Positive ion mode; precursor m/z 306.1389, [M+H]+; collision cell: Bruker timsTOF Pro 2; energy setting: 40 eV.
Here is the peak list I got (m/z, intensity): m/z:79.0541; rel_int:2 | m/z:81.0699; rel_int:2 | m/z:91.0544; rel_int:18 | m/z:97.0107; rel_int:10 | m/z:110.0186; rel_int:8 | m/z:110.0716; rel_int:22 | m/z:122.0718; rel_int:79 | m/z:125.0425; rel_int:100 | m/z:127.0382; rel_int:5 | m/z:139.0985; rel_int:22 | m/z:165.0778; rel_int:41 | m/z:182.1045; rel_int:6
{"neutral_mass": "305.1310", "precursor_ion": "C14H20N5OS+", "fragments": "182.1045 C7H12N5O+, 165.0778 C7H9N4O+, 139.0985 C6H11N4+, 125.0425 C7H9S+, 122.0718 C6H8N3+, 110.0716 C5H8N3+, 110.0186 C6H6S+, 97.0107 C5H5S+", "formula": "C14H19N5OS", "rdbe": "8", "groups": "urea, thiophene", "smiles": "CCc1ccc(CNC(=O)NCc2nnc3n2CCC3)s1"}
